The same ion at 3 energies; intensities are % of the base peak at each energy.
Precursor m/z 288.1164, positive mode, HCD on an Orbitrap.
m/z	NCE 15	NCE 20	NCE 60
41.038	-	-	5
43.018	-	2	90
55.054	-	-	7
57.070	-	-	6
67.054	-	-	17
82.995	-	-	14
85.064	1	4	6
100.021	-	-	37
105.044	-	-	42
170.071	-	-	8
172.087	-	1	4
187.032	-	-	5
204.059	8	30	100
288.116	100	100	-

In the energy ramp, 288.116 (C15H18N3OS+) starts as the base peak and 204.059 (C10H10N3S+) ends as it.
Adduct	[M+H]+
Fragments	204.059 C10H10N3S+; 82.995 C4H3S+; 67.054 C5H7+; 43.018 C2H3O+
Formula	C15H17N3OS
Smiles	Cc1cc(SCC2CCCO2)nc(-c2ccccn2)n1
